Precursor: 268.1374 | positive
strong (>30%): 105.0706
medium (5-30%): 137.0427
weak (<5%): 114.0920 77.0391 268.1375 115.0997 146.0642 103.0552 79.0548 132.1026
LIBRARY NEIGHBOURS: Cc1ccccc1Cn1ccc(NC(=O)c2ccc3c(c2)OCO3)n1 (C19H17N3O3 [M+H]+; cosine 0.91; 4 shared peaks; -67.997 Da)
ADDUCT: [M+H]+
CANDIDATE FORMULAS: C11H22FNO3S (-1.2 ppm), C14H21NO2S (+3.1 ppm), C7H18FN7OS (+8.9 ppm); 11 CHNOPSFCl formulas within 10 ppm
FORMULA: C14H21NO2S
SMILES: CCCNC(=O)C(C)S(=O)Cc1cccc(C)c1
INSTRUMENT: Bruker timsTOF Pro 2
COLLISION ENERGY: 20 eV
CCS: 159.1
